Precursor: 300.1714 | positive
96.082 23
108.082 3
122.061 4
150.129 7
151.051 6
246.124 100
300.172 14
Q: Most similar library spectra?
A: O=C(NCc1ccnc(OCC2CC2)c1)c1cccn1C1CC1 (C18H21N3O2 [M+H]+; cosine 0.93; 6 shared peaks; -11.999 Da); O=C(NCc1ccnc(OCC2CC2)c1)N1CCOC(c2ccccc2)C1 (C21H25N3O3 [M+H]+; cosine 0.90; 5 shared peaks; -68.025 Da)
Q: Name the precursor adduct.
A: [M+H]+
Q: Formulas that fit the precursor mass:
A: C14H22FN3O3 (-1.3 ppm), C17H21N3O2 (+2.5 ppm), C16H26ClNO2 (-3.6 ppm), C14H25ClF3N (+4.6 ppm), C12H22ClN7 (+5.4 ppm); 22 CHNOPSFCl formulas within 10 ppm
Q: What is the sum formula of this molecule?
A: C17H21N3O2
Q: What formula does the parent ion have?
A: C17H22N3O2+
Q: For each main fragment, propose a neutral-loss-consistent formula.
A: 246.124 C13H16N3O2+; 151.051 C7H7N2O2+; 122.061 C7H8NO+; 108.082 C7H10N+; 96.082 C6H10N+
Q: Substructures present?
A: amide; pyridine
Q: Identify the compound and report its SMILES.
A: Cc1ccn(C)c1C(=O)NCc1ccnc(OCC2CC2)c1
Q: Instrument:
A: Bruker timsTOF Pro 2
Q: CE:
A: 20 eV
Q: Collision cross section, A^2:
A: 175.3
